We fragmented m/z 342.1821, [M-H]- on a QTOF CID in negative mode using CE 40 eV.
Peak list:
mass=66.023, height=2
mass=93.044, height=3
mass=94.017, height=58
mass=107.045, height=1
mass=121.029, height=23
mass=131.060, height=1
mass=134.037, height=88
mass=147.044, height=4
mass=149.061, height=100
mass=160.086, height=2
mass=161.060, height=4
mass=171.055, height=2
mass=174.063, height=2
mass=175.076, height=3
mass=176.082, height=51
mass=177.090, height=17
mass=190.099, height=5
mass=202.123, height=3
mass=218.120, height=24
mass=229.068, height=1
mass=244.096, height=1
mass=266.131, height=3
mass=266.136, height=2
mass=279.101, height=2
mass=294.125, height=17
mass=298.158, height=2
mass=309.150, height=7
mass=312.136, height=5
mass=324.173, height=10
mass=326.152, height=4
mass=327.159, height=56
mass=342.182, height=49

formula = C19H25N3O3
smiles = O(C)c1cc(CCC2CCCCN2C(=O)c2cnc[nH]2)ccc1OC
name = 2-[2-(3,4-dimethoxyphenyl)ethyl]-1-(1H-imidazole-5-carbonyl)piperidine
